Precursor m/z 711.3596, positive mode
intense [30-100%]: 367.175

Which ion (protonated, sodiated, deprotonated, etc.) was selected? [2M+Na]+. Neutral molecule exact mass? 344.1848. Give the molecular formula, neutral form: C18H24N4O3. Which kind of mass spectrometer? Bruker timsTOF Pro 2. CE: 20/40/60 eV combined. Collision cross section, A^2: 265.8.
